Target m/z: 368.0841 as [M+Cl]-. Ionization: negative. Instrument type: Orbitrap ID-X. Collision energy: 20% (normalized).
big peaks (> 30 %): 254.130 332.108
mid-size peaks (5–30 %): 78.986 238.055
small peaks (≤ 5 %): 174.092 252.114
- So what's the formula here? C16H19N3O3S
- What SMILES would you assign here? Cc1ccc(C)c(N(CC(=O)Nc2cccnc2)S(C)(=O)=O)c1
